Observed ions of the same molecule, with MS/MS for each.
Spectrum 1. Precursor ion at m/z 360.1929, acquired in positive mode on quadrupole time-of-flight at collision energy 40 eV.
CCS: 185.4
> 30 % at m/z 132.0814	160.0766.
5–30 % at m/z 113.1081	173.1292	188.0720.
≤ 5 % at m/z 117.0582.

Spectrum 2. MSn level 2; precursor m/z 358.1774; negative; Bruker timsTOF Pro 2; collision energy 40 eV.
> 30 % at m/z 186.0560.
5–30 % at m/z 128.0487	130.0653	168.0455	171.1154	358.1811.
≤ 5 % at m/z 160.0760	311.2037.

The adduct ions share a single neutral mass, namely 359.1856 from 360.1929 as [M+H]+, 359.1847 from 358.1774 as [M-H]-.
Formula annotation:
C19H25N3O4
Assigned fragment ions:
from the [M+H]+ precursor, 188.0720 C11H10NO2+, 173.1292 C8H17N2O2+, 160.0766 C10H10NO+, 132.0814 C9H10N+, 113.1081 C6H13N2+
Compound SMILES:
CC(CC(=O)O)N1CCN(C(=O)CN2C(=O)CCc3ccccc32)CC1
